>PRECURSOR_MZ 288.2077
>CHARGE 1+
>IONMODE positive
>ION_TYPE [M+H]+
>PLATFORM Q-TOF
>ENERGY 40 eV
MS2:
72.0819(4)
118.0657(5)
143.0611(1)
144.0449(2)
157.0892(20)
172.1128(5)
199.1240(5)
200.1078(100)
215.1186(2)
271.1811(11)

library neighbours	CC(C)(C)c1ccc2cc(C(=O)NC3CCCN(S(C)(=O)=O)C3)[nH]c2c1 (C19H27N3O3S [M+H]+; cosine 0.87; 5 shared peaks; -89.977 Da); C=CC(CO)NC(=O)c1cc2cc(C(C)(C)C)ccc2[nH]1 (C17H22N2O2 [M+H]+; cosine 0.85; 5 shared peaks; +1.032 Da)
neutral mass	287.1998
candidate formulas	C14H26FN3O2 (-1.7 ppm), C17H25N3O (+2.3 ppm), C15H30NO2P (-3.5 ppm), C10H22FN9 (+7.7 ppm); 8 CHNOPSFCl formulas within 10 ppm
formula	C17H25N3O
fragments	271.1811 C17H23N2O+; 200.1078 C13H14NO+; 199.1240 C13H15N2+; 172.1128 C12H14N+; 157.0892 C11H11N+
neutral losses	H3N (ammonia) to 271.1811
rdbe	7
smiles	CC(C)(CN)NC(=O)c1cc2cc(C(C)(C)C)ccc2[nH]1
name	N-(1-amino-2-methylpropan-2-yl)-5-tert-butyl-1H-indole-2-carboxamide
